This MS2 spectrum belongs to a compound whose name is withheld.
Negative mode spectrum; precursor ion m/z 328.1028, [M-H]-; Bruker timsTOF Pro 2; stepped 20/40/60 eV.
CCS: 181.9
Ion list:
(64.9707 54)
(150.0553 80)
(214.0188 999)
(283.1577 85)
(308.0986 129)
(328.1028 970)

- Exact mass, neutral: 329.1097
- Best-matching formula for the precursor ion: C15H19FNO4S-
- Base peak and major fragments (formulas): 308.0986 C15H18NO4S-, 214.0188 C8H8NO4S-, 150.0553 C8H8NO2-, 64.9707 HO2S-
- Peak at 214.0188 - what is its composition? C8H8NO4S-
- Precursor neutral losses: FH (hydrogen fluoride) to 308.0986
- Which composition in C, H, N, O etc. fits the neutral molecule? C15H20FNO4S
- RDBE: 6
- Groups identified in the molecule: sulfonamide, benzene ring
- Assigned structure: O=S(=O)(CC1CCCC1CF)NCc1ccc2c(c1)OCO2
